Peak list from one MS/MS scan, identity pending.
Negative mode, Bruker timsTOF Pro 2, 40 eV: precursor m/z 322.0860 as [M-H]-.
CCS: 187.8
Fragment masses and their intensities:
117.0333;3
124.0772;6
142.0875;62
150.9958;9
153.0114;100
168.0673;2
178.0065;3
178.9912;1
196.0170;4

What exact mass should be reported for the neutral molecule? 323.0924. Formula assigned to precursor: C16H17ClNO4-. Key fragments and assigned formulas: 196.0170 C9H7ClNO2-, 153.0114 C8H6ClO-, 150.9958 C8H4ClO-, 142.0875 C7H12NO2-, 124.0772 C7H10NO-. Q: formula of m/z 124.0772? C7H10NO-. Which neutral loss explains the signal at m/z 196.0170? C7H10O2. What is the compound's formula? C16H18ClNO4. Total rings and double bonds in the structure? 8. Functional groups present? carboxylic acid; amide; benzene ring; aryl chloride. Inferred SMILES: O=C(O)C1CCC(NC(=O)C2Cc3cc(Cl)ccc3O2)CC1.
